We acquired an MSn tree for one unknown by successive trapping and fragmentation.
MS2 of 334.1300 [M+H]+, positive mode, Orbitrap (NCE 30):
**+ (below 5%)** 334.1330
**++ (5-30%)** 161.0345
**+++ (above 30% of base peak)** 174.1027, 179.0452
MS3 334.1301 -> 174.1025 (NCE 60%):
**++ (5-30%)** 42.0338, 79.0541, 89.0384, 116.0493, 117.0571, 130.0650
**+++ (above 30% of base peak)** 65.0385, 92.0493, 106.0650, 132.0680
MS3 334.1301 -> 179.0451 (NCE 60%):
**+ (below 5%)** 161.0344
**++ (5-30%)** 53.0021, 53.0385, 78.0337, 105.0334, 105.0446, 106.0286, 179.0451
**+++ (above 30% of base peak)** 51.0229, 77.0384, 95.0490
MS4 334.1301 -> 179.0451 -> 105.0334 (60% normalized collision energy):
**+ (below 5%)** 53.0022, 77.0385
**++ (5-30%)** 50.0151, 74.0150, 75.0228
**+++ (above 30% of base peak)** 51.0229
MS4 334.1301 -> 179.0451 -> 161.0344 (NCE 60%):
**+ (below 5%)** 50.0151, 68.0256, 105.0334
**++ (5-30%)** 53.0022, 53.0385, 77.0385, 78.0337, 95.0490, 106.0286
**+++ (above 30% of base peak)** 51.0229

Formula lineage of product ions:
C18H16N5O2+ -(C8H4N2O2)-> C10H12N3+
Proposed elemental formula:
C18H15N5O2
Please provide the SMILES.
[nH]1nc(-c2ccoc2)cc1C(=O)Nc1cccc(-n2ccc(C)n2)c1
